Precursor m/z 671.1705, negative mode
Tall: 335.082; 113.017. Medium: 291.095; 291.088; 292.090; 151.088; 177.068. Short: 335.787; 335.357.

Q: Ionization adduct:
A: [2M-H]-
Q: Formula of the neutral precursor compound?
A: C14H16N4O4S
Q: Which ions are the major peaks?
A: 335.082 C14H15N4O4S-; 151.088 C8H11N2O-; 113.017 C4H5N2S-
Q: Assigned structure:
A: CCc1n[nH]c(=O)c(C(=O)NCc2nc(C(=O)O)cs2)c1CC
Q: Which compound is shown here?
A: 2-{[(5,6-diethyl-3-oxo-2,3-dihydropyridazin-4-yl)formamido]methyl}-1,3-thiazole-4-carboxylic acid
Q: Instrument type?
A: Bruker timsTOF Pro 2
Q: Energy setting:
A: stepped 20/40/60 eV
Q: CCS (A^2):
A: 248.2
